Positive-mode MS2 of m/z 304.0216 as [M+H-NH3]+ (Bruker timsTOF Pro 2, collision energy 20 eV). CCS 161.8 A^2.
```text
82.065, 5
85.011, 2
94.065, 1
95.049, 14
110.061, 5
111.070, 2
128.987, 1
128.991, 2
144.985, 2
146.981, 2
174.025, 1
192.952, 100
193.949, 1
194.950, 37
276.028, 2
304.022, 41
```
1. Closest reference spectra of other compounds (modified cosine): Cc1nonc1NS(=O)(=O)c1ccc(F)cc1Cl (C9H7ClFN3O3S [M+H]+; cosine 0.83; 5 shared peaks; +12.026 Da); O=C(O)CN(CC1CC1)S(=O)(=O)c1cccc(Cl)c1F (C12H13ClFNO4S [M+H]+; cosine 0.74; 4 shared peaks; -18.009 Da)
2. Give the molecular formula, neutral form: C12H14ClFN2O3S
3. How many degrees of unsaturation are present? 6
4. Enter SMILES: NC(=O)CC1(CNS(=O)(=O)c2ccc(Cl)cc2F)CC1
